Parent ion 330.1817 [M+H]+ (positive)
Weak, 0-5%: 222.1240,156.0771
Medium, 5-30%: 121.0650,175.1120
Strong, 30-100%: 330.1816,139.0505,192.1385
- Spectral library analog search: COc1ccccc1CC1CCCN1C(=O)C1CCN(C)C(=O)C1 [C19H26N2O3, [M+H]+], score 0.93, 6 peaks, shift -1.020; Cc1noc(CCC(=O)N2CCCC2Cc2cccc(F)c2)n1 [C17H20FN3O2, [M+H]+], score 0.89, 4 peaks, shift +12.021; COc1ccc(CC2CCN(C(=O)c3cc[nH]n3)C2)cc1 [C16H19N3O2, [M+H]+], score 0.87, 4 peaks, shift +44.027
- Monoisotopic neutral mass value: 329.1739
- Which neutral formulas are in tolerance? C18H23N3O3 (+1.5 ppm), C15H27ClF3NO (+3.3 ppm), C11H28N3O6P (+8.7 ppm); 35 CHNOPSFCl formulas within 10 ppm
- Molecular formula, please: C18H23N3O3
- Give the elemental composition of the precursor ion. C18H24N3O3+
- Fragment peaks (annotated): 222.1240 C11H16N3O2+; 192.1385 C12H18NO+; 175.1120 C12H15O+; 139.0505 C6H7N2O2+; 121.0650 C8H9O+
- Tentative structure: c1cccc(CC2CCCN2C(=O)CCc2nc(C)no2)c1OC
- Instrument: Bruker timsTOF Pro 2
- CE: 20 eV
- CCS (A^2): 176.2
